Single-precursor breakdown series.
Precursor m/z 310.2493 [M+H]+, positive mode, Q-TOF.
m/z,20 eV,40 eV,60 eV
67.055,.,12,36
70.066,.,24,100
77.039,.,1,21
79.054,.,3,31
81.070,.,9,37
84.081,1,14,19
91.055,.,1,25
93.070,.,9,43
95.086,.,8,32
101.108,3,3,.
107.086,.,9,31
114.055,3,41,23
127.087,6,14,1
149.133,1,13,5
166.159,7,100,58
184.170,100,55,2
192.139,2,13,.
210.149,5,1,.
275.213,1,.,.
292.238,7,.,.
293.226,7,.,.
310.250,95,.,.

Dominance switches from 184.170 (C11H22NO+) to 70.066 (C4H8N+) across the collision energy range.
FRAGMENTS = 192.139 C12H18NO+, 184.170 C11H22NO+, 166.159 C11H20N+, 149.133 C11H17+, 127.087 C6H11N2O+, 107.086 C8H11+, 95.086 C7H11+, 93.070 C7H9+
FORMULA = C17H31N3O2
SMILES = CC1CCC(O)C(C2CCCN2C(=O)NCC2(N)CCC2)C1
